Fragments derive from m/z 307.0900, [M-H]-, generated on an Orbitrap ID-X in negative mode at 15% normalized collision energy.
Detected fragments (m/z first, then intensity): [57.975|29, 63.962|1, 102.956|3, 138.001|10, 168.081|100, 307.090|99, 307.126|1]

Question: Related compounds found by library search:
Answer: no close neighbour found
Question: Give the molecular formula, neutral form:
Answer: C18H16N2OS
Question: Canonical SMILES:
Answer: S=C(NCc1ccco1)Nc1ccc(-c2ccccc2)cc1
